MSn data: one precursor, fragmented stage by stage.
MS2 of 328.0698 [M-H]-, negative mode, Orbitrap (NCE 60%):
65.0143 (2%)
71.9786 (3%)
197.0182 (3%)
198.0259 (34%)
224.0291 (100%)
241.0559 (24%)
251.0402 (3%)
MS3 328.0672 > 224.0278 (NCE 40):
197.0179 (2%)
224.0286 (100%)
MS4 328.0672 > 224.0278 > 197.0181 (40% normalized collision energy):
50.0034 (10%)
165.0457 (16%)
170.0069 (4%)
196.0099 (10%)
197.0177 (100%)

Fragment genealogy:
C15H14N5S2- -(C3H8N2S)-> C12H6N3S- -(CHN)-> C11H5N2S-
- Elemental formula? C15H15N5S2
- Output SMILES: c1ccc(-c2csc3ncnc(NNC(=S)NCC)c23)cc1
